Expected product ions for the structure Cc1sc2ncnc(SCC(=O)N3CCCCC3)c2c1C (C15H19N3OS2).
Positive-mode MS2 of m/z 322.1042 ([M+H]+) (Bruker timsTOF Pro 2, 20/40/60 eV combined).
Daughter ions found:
{69.0698, 2} (C5H9+), {84.0809, 28} (C5H10N+), {86.0967, 3} (C5H12N+), {98.0965, 19} (C6H12N+), {112.0754, 3} (C6H10NO+)
{136.0222, 4}, {142.0684, 5} (C7H12NS+), {163.0332, 41} (C8H7N2S+), {165.0279, 2}, {165.0487, 11} (C8H9N2S+)
{168.9919, 4}, {209.0209, 46} (C9H9N2S2+), {211.0169, 5}, {237.0161, 61} (C10H9N2OS2+), {239.0119, 6}
{322.1049, 100} (C15H20N3OS2+)
